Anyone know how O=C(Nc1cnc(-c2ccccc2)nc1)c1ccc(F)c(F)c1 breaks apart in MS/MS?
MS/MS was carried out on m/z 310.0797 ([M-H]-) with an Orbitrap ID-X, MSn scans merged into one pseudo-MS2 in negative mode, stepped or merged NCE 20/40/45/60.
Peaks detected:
M/Z:
41.998,65.998,73.008,93.014,113.020,196.051,242.072,255.074,272.063,280.069,282.085,290.073,292.069,310.080
RelativeIntensity:
16,4,16,25,42,58,7,3,3,7,14,16,7,100
label:
CNO-,-,C6H-,C6H2F-,C6H3F2-,C11H6N3O-,C16H8N3-,-,C17H7FN3-,-,C16H10F2N3-,C17H9FN3O-,C17H8F2N3-,C17H10F2N3O-
